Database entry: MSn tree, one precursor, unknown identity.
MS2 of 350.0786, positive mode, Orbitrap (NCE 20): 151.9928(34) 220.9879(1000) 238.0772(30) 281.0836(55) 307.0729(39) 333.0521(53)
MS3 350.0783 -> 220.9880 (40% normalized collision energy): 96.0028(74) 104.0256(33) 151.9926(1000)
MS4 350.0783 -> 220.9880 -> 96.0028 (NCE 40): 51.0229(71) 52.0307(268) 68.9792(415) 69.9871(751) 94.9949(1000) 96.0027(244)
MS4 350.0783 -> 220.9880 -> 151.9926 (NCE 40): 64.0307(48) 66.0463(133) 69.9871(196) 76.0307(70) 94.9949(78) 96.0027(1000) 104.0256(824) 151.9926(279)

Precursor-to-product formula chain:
C13H15F3N3O3S+ -(C5H11N3O)-> C8H4F3O2S+ -(C3F3O2)-> C5H4S+
C13H15F3N3O3S+ -(C5H11N3O)-> C8H4F3O2S+ -(CF3)-> C7H4O2S+
{"adduct": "[M+H]+", "formula": "C13H14F3N3O3S", "smiles": "NC(=O)NC1CCN(C(=O)c2ccccc2[S+]([O-])C(F)(F)F)C1"}
